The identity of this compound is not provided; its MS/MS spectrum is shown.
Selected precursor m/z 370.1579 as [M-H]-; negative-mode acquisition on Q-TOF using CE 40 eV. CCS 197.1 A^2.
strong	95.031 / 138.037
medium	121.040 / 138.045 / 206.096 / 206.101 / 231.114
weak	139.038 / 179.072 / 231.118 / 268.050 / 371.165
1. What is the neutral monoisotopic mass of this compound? 371.1645
2. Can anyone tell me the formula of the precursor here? C20H21FN3O3-
3. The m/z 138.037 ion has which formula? C7H5FNO-
4. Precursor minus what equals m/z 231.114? C7H6FNO
5. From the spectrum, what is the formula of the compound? C20H22FN3O3
6. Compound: 1-(4-fluorobenzoyl)-N-[(6-methoxypyridin-3-yl)methyl]piperidine-4-carboxamide
7. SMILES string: COc1ccc(CNC(=O)C2CCN(C(=O)c3ccc(F)cc3)CC2)cn1
